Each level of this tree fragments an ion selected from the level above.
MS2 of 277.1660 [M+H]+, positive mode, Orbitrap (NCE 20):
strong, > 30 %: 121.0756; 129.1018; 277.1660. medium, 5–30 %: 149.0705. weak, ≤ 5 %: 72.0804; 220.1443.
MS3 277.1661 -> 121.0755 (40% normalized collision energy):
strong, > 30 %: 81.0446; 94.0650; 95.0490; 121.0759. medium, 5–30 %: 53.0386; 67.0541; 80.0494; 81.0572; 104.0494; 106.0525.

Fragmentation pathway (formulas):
C14H21N4O2+ -(C7H12N2O2)-> C7H9N2+
{"formula": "C14H20N4O2", "smiles": "C1C(=O)N(C)C(C)CN1C(=O)C1CCCc2[nH]ncc21"}
